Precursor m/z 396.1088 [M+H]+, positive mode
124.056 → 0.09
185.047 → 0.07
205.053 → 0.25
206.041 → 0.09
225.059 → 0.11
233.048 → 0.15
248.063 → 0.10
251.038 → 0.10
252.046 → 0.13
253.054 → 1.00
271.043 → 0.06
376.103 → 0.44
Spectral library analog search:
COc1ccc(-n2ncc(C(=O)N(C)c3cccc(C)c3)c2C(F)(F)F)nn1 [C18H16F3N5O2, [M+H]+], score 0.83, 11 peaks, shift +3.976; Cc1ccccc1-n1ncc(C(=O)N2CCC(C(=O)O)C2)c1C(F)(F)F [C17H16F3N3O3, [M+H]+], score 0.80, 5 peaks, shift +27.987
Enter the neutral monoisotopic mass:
395.1005
Possible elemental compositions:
C12H19FN5O7P (+2.3 ppm), C17H13F4N5O2 (+2.5 ppm), C20H20F3NS2 (+6.6 ppm), C16H21ClF3N3OS (-7.8 ppm), C17H19F2N5S2 (-8.8 ppm); 167 CHNOPSFCl formulas within 10 ppm
Molecular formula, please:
C17H13F4N5O2
Annotate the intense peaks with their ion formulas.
376.103 C17H13F3N5O2+, 253.054 C10H7F2N4O2+, 233.048 C10H6FN4O2+
Substructures:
amide; methoxy; benzene ring; pyrazole; trifluoromethyl; aryl fluoride
Compound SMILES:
COc1ccc(-n2ncc(C(=O)N(C)c3ccc(F)cc3)c2C(F)(F)F)nn1
MS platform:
Bruker timsTOF Pro 2
Collision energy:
40 eV
Collision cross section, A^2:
183.3
